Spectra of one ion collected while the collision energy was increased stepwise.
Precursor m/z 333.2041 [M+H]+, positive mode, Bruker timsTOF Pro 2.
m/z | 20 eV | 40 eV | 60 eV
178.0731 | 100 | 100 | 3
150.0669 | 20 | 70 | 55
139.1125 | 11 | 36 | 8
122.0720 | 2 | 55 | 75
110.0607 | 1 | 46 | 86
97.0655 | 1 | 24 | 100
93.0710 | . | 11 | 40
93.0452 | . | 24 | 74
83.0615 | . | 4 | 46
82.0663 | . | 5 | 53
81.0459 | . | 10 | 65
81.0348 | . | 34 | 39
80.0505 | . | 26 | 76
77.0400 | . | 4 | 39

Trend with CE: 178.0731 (C7H8N5O+) dominant early, 97.0655 (C6H9O+) dominant late.
1. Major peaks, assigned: 178.0731 C7H8N5O+; 139.1125 C9H15O+; 110.0607 C6H8NO+; 97.0655 C6H9O+; 93.0710 C7H9+; 93.0452 C5H5N2+; 83.0615 C4H7N2+; 82.0663 C5H8N+
2. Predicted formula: C16H24N6O2
3. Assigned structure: CN1C(C)=C(C(=O)N2CC(C)(C)C2C2CCCO2)Cn2nnnc21
4. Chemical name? 1-{4,5-dimethyl-4H,7H-[1,2,3,4]tetrazolo[1,5-a]pyrimidine-6-carbonyl}-3,3-dimethyl-2-(oxolan-2-yl)azetidine
